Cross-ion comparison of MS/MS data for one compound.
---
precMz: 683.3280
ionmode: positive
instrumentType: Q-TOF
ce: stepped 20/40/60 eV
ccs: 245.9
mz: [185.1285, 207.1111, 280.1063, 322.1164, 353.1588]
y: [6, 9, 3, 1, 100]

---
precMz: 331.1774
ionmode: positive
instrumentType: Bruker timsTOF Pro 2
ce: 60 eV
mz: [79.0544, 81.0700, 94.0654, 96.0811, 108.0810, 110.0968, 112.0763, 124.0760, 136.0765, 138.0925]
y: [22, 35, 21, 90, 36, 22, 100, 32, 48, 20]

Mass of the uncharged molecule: 330.1694 from 683.3280 as [2M+Na]+, 330.1701 from 331.1774 as [M+H]+.
1. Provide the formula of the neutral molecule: C17H22N4O3
2. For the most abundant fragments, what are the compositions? from the [2M+Na]+ precursor, 353.1588 C17H22N4NaO3+, 207.1111 C9H16N2NaO2+, 185.1285 C9H17N2O2+
3. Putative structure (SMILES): o1nc(-c2ccccc2)nc1CN1CCCC(O)(CC(=O)NC)C1
